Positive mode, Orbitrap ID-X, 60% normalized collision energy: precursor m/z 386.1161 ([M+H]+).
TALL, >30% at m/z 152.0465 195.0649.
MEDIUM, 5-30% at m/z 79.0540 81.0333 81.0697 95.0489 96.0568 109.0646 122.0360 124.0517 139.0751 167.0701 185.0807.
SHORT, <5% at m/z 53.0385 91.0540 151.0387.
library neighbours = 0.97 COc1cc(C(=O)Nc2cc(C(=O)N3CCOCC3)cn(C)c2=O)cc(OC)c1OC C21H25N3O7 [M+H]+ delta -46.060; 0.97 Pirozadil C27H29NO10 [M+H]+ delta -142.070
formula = C19H19N3O4S
fragments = 195.0649 C10H11O4+, 139.0751 C8H11O2+, 124.0517 C7H8O2+
smiles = COc1cc(C(=O)Nc2nnc(Cc3ccccc3)s2)cc(OC)c1OC
